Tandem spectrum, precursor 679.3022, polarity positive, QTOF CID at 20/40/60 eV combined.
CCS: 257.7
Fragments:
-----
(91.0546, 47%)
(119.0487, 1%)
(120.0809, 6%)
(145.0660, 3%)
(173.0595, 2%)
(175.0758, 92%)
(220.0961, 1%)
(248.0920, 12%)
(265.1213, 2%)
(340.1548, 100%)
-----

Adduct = [2M+H]+
Neutral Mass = 339.1471
Precursor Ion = C40H43N2O8+
Fragments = 340.1548 C20H22NO4+; 248.0920 C13H14NO4+; 175.0758 C11H11O2+; 120.0809 C8H10N+; 91.0546 C7H7+
Diagnostic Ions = 91.0546 = benzyl/tropylium
Formula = C20H21NO4
Rdbe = 11
Groups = carboxylic acid; amide; benzene ring
Smiles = O=C(O)CN(Cc1ccccc1)C(=O)c1cccc(C2CCOC2)c1
Name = 2-{N-benzyl-1-[3-(oxolan-3-yl)phenyl]formamido}acetic acid
